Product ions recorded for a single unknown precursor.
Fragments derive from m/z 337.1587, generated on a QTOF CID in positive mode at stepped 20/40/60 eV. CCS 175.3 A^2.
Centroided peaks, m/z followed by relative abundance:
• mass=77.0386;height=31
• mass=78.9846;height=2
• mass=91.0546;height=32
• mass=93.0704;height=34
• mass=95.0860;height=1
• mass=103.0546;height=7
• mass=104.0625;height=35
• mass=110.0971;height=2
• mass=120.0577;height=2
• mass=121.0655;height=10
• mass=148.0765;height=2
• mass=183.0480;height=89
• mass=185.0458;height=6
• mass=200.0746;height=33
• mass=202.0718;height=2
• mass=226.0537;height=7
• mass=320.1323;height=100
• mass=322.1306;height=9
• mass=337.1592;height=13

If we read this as [M+H]+, the neutral should be 337.1587 - 1.0073 = 336.1514 Da.
Accurate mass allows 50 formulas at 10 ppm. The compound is C17H24N2O3S (+2.0 ppm, 7 rings plus double bonds).
Interpretation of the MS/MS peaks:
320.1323 C17H22NO3S+, loss of ammonia (H3N)
200.0746 C9H14NO2S+, loss of C8H11NO
183.0480 C9H11O2S+, loss of C8H14N2O
104.0625 C8H8+, loss of C9H17N2O3S
93.0704 C7H9+, loss of C10H16N2O3S
91.0546 C7H7+, loss of C10H18N2O3S; benzyl/tropylium
77.0386 C6H5+, loss of C11H20N2O3S; phenyl
Assigned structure CS(=O)(=O)c1ccccc1CCNC(=O)C1CC2CC(N)C2C1; molecular formula C17H24N2O3S.
